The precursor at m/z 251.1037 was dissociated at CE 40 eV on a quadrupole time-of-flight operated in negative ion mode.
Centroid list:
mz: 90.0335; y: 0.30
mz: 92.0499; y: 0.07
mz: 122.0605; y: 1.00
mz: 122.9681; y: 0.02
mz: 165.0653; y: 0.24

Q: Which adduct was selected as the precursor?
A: [M-H]-
Q: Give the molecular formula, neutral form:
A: C12H16N2O4
Q: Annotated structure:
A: COCc1cncc(C(=O)NCC(C)C(=O)O)c1
